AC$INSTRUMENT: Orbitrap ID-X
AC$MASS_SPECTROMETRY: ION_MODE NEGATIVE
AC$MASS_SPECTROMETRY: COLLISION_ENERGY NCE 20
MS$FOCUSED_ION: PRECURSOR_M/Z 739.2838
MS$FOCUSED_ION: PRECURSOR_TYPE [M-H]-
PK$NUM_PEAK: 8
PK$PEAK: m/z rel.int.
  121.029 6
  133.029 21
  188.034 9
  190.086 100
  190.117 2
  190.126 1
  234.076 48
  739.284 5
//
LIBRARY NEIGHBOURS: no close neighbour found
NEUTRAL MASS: 740.2914
FORMULA: C37H48N4O8S2
PRECURSOR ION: C37H47N4O8S2-
CLASS: Organic acids and derivatives > Carboxylic acids and derivatives > Amino acids, peptides, and analogues
GROUPS: carboxylic acid; amide; phenol; aniline nitrogen; sulfonamide; thioether; benzene ring
SMILES: CCCCC1(CCCC)CN(c2ccccc2)c2cc(SC)c(OCC(=O)NC(C(=O)NC(CC)C(=O)O)c3ccc(O)cc3)cc2S(=O)(=O)N1
NAME: Odevixibat
